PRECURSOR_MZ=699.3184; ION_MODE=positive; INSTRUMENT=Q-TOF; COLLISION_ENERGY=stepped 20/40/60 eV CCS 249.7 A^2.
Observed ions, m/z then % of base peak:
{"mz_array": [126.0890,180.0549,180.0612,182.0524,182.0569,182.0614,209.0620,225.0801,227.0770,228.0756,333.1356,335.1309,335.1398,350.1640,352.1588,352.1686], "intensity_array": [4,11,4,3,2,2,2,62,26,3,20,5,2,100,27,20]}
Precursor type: [2M+H]+. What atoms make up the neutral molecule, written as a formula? C18H24ClN3O2. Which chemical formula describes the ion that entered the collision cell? C36H49Cl2N6O4+. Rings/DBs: 8. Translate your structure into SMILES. NC1CCCC(C(=O)NC2CCCN(c3ccccc3Cl)C2=O)C1.
